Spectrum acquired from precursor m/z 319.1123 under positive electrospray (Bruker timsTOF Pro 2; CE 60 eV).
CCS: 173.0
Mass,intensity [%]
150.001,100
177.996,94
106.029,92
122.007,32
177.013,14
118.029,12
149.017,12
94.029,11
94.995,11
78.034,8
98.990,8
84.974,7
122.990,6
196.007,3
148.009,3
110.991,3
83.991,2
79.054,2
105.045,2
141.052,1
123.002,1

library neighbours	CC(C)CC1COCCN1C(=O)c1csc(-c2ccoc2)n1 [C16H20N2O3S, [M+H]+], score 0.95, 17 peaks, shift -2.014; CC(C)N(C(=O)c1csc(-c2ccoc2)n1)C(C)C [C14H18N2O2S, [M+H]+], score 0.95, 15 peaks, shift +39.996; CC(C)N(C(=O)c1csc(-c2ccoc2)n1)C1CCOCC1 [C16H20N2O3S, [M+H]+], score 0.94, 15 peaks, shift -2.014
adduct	[M+H]+
neutral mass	318.1038
candidate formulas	C11H13F3N6O2 (-0.6 ppm), C9H24ClN4O2PS (+1.3 ppm), C16H18N2O3S (+3.8 ppm), C12H18N2O8 (-4.1 ppm), C11H23ClO8 (-9.8 ppm); 67 CHNOPSFCl formulas within 10 ppm
formula	C16H18N2O3S
fragments	177.996 C8H4NO2S+, 177.013 C8H5N2OS+, 150.001 C7H4NOS+, 149.017 C7H5N2S+, 122.007 C6H4NS+, 106.029 C6H4NO+, 94.029 C5H4NO+, 78.034 C5H4N+
smiles	O=C(c1csc(-c2ccoc2)n1)N1CCOCC1CC1CC1
name	3-(cyclopropylmethyl)-4-[2-(furan-3-yl)-1,3-thiazole-4-carbonyl]morpholine
